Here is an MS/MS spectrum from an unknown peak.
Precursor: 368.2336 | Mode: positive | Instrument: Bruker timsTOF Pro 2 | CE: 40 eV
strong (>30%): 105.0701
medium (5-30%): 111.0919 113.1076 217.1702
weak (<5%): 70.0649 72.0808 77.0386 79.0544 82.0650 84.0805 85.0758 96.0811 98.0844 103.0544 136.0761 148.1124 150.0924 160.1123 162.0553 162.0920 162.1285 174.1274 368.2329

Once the [M+H]+ adduct is accounted for, M = 368.2336 - 1.0073 = 367.2263 Da.
Formula: C22H29N3O2, +0.9 ppm, RDBE 10 (one of 31 candidates at 10 ppm).
Top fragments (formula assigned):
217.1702 C14H21N2+, loss of C8H9NO2
136.0761 C8H10NO+, loss of C14H20N2O
113.1076 C6H13N2+, loss of C16H17NO2
111.0919 C6H11N2+, loss of C16H19NO2
105.0701 C8H9+, loss of C14H21N3O2
84.0805 C5H10N+, loss of C17H20N2O2
79.0544 C6H7+, loss of C16H23N3O2
77.0386 C6H5+, loss of C16H25N3O2; phenyl
Portions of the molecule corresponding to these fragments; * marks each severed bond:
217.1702 *CN1CCCN(Cc2ccccc2C)CC1
136.0761 *CC(=O)Nc1cccc(*)c1
105.0701 *Cc1ccccc1C
Result: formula C22H29N3O2, SMILES COc1cccc(NC(=O)CN2CCCN(Cc3ccccc3C)CC2)c1
